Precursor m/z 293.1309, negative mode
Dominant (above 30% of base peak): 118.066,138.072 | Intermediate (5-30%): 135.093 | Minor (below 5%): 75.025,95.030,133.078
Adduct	[M-H]-
Candidate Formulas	C15H19FN2O3 (+0.7 ppm), C13H24FO4P (-4.9 ppm), C23H18 (-9.1 ppm); 26 CHNOPSFCl formulas within 10 ppm
Formula	C15H19FN2O3
Fragments	138.072 C8H9FN-; 135.093 C8H11N2-; 118.066 C8H8N-
Smiles	CC1CN(C(=O)c2ccc(N(C)C)cc2F)CC1C(=O)O
Instrument	Bruker timsTOF Pro 2
Collision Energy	40 eV
Ccs	179.7
